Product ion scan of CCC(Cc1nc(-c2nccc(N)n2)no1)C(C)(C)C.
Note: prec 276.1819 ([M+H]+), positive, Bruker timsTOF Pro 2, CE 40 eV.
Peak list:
strong (>30%): 94.040 [C4H4N3+] 121.051 [C5H5N4+] 136.062 [C5H6N5+] 137.046 190.073 [C8H8N5O+] 276.182 [C14H22N5O+]
medium (5-30%): 135.067 [C6H7N4+] 177.064 [C7H7N5O+] 178.073 [C7H8N5O+] 204.088 [C9H10N5O+]
weak (<5%): 120.019 259.157 [C14H19N4O+]
CCS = 174.9
